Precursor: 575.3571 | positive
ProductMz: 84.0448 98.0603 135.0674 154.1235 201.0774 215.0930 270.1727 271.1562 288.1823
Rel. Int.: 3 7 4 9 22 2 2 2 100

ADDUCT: [2M+H]+
FORMULA: C15H21N5O
PRECURSOR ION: C30H43N10O2+
FRAGMENTS: 288.1823 C15H22N5O+; 201.0774 C10H9N4O+; 154.1235 C9H16NO+
SMILES: Cc1cc(C#N)nc(NC2CCC(=O)NC2C(C)(C)C)n1
INSTRUMENT: Bruker timsTOF Pro 2
COLLISION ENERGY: 40 eV
CCS: 237.5
